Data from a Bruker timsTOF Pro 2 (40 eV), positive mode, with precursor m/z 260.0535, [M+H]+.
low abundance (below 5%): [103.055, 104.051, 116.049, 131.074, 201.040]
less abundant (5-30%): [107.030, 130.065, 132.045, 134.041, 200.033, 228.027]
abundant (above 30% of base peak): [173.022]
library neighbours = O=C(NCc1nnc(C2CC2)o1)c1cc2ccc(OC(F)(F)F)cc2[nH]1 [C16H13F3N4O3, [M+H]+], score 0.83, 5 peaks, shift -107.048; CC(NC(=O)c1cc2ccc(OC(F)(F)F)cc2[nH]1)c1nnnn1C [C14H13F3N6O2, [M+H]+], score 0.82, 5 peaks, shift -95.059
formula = C11H8F3NO3
fragments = 228.027 C10H5F3NO2+, 201.040 C9H6F3NO+, 200.033 C9H5F3NO+, 130.065 C9H8N+
neutral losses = CH4O (methanol) to 228.027
smiles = c1(C(=O)OC)cc2c(OC(F)(F)F)cccc2[nH]1
